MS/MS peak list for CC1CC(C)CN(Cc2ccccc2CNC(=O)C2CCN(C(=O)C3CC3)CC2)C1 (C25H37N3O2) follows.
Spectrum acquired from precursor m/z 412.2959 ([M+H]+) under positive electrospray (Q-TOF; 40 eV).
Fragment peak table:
{"data": [[82.065, 12], [84.081, 14], [93.070, 12], [105.070, 33], [112.076, 100], [114.128, 12], [120.081, 43], [121.065, 18], [152.107, 23], [179.118, 17], [180.102, 17], [214.123, 13], [216.175, 24], [231.150, 96], [299.176, 21], [412.297, 58]]}
Ion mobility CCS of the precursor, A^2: 200.7
